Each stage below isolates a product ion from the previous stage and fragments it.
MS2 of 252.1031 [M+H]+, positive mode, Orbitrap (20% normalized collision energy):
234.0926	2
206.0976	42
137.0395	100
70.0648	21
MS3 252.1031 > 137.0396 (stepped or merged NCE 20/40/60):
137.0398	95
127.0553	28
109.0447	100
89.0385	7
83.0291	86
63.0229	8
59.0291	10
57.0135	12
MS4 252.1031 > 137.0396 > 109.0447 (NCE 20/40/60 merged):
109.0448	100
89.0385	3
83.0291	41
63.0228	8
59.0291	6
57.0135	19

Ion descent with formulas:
C13H15FNO3+ -(C5H9NO2)-> C8H6FO+ -(CO)-> C7H6F+
1. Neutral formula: C13H14FNO3
2. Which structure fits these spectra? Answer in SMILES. Cc1cc(F)cc(C(=O)NC2(C(=O)O)CCC2)c1
